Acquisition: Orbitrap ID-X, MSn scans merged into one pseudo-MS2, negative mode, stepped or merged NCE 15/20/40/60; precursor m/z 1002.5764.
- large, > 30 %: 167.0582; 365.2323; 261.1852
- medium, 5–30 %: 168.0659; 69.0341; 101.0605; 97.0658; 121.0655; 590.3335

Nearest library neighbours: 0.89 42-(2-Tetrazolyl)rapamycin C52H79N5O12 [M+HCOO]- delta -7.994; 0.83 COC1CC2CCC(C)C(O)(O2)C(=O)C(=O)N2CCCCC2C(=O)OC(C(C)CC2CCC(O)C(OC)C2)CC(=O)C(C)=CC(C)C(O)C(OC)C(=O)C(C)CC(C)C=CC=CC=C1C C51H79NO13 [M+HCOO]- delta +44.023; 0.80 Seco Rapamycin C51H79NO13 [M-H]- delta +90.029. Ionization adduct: [M+HCOO]-. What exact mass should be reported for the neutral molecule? 957.5814. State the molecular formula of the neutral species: C53H83NO14. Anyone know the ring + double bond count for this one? 13. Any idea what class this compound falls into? Phenylpropanoids and polyketides / Macrolide lactams. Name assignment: 001, RAD. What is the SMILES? COC1CC2CCC(C)C(O)(O2)C(=O)C(=O)N2CCCCC2C(=O)OC(C(C)CC2CCC(OCCO)C(OC)C2)CC(=O)C(C)C=C(C)C(O)C(OC)C(=O)C(C)CC(C)C=CC=CC=C1C.
